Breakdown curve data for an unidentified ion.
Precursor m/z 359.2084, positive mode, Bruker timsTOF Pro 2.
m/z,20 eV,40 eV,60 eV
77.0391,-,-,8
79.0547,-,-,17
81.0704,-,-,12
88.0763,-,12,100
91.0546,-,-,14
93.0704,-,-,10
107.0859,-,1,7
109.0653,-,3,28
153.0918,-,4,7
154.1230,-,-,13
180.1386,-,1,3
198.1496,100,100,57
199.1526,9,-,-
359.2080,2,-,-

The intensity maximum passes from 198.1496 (C11H20NO2+) at low energy to 88.0763 (C4H10NO+) at high energy.
- Ion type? [M+H]+
- Which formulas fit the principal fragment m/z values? 198.1496 C11H20NO2+; 154.1230 C9H16NO+; 109.0653 C7H9O+; 93.0704 C7H9+; 91.0546 C7H7+; 88.0763 C4H10NO+; 81.0704 C6H9+; 79.0547 C6H7+
- Which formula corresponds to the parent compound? C19H26N4O3
- SMILES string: Cc1ccnc(-c2noc(CN3CC4(CCOCC4)CCC3CO)n2)c1
